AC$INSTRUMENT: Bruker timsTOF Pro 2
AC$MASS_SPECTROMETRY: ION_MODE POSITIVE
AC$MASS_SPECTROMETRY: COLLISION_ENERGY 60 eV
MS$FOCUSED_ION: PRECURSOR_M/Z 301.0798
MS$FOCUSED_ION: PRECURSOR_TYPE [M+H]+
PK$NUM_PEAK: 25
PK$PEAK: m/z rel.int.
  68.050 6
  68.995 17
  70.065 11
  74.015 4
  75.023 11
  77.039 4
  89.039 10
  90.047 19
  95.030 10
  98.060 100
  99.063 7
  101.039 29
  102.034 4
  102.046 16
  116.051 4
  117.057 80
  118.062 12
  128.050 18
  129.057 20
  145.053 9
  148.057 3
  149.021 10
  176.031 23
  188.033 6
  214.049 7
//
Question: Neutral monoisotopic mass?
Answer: 300.0722
Question: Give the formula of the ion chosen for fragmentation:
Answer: C13H12F3N2O3+
Question: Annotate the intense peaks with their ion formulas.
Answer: 176.031 C7H5F3NO+; 98.060 C5H8NO+; 68.995 CF3+
Question: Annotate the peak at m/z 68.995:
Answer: CF3+
Question: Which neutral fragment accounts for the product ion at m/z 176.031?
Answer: C6H7NO2
Question: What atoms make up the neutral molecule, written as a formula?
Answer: C13H11F3N2O3
Question: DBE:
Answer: 8
Question: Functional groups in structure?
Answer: amide; benzene ring; trifluoromethyl
Question: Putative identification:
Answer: 2,4-dimethyl-N-[4-(trifluoromethoxy)phenyl]-1,3-oxazole-5-carboxamide
Question: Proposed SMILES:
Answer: Cc1nc(C)c(C(=O)Nc2ccc(OC(F)(F)F)cc2)o1
